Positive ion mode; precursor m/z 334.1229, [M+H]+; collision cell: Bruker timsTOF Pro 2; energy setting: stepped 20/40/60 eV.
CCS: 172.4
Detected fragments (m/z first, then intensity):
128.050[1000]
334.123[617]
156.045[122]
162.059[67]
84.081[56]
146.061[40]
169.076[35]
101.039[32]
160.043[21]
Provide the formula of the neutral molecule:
C16H19N3O3S
Proper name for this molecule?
N-[(1-methanesulfonylpyrrolidin-3-yl)methyl]isoquinoline-3-carboxamide
Elucidated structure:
CS(=O)(=O)N1CCC(CNC(=O)c2cc3ccccc3cn2)C1
